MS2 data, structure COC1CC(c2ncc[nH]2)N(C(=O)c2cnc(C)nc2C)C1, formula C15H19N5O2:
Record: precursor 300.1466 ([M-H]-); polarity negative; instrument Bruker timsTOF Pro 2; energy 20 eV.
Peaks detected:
low (≤ 5 %) | 107.0613 225.1144
mid (5–30 %) | 105.0465 132.0565 150.0670 160.0517 300.1466
high (> 30 %) | 268.1209
Ion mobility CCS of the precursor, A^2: 169.8
